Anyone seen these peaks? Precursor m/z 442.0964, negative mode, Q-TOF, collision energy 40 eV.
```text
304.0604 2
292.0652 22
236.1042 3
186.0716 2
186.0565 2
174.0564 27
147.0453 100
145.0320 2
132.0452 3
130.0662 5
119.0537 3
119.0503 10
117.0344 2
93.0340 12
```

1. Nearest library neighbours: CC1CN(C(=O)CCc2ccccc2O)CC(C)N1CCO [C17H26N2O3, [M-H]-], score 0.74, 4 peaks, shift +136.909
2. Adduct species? [M+HCOO]-
3. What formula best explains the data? C21H19NO5S
4. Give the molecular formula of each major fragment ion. 292.0652 C14H14NO4S-, 174.0564 C10H8NO2-, 147.0453 C9H7O2-, 130.0662 C9H8N-, 119.0503 C8H7O-
5. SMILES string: O=C(c1cc2ccccc2oc1=O)N(Cc1ccccc1)C1CCS(=O)(=O)C1
